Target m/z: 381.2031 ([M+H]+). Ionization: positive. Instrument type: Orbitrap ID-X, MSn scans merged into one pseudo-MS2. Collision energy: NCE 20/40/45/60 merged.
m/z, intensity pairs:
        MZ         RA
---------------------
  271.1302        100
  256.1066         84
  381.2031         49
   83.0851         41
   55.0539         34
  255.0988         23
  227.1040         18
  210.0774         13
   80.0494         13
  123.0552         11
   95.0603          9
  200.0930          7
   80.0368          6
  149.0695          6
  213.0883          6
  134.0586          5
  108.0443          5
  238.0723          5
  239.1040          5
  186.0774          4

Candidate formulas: C20H24N6O2 (-0.7 ppm), C25H26F2O (+1.7 ppm), C22H33ClOS (+4.6 ppm); 33 CHNOPSFCl formulas within 5 ppm. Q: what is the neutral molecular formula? C20H24N6O2. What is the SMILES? COc1ccc(Nc2ncnc3c2cnn3C)cc1NC(=O)C1CCCCC1.
